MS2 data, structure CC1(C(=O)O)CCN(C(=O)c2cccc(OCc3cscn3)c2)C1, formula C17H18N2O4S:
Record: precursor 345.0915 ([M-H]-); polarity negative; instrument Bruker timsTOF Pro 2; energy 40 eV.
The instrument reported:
high: 204.103 | mid: 136.041; 148.041; 202.088; 248.093 | low: 92.027; 93.036
Collision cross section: 178.6
